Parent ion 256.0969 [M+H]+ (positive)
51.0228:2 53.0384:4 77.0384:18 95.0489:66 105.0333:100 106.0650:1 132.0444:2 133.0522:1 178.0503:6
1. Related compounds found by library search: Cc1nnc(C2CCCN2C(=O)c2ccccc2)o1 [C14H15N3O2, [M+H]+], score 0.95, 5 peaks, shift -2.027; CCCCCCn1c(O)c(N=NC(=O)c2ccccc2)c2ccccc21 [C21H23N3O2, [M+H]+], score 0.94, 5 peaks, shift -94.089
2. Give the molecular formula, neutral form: C15H13NO3
3. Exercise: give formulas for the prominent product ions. 178.0503 C9H8NO3+; 105.0333 C7H5O+; 77.0384 C6H5+
4. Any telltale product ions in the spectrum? 105.0333 = benzoyl; 77.0384 = phenyl
5. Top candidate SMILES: O=C(c1ccccc1)c1ccc2n1CCC2C(=O)O
6. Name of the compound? Ketorolac
7. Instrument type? Orbitrap ID-X
8. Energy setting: 60% (normalized)
